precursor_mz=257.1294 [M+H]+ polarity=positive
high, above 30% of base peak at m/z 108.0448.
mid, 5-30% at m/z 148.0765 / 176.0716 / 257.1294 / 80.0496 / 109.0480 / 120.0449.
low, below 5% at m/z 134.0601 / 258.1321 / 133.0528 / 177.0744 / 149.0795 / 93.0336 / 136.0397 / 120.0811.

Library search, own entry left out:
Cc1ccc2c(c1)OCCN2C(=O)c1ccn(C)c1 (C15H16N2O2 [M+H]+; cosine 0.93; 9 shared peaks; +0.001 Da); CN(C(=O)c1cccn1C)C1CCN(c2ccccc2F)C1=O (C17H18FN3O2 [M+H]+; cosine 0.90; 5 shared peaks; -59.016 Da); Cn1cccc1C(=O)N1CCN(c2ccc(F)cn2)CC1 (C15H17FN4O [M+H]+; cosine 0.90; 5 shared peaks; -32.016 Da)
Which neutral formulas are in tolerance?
C10H19F3N2S (+0.1 ppm), C7H18ClFN6O (+2.6 ppm), C15H16N2O2 (+3.7 ppm), C7H20N4O4S (+6.2 ppm); 19 CHNOPSFCl formulas within 10 ppm
Candidate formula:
C15H16N2O2
Give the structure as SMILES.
CC1CN(C(=O)c2ccn(C)c2)c2ccccc2O1
Instrument:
Bruker timsTOF Pro 2
Energy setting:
20/40/60 eV combined
CCS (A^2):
155.5
